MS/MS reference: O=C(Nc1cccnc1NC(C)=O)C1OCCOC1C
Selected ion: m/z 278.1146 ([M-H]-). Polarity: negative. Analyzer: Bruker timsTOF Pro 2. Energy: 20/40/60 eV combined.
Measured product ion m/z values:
'108.0572','37' "C5H6N3-"
'134.0358','15' "C6H4N3O-"
'150.0665','10' "C7H8N3O-"
'174.0674','19' "C9H8N3O-"
'192.0780','12' "C9H10N3O2-"
'218.0937','7' "C11H12N3O2-"
'236.1048','100' "C11H14N3O3-"
'278.1161','56' "C13H16N3O4-"
CCS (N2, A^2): 164.8
